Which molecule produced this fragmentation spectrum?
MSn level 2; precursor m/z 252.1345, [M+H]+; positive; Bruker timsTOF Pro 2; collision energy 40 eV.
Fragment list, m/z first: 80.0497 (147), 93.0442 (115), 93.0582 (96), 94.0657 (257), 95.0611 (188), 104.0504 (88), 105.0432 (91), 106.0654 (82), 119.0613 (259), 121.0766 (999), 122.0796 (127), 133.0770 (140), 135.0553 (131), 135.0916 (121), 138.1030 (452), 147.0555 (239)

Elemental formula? C12H17N3O3. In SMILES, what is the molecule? CCN1C(=O)CCC(C(=O)O)C1c1cnn(C)c1.
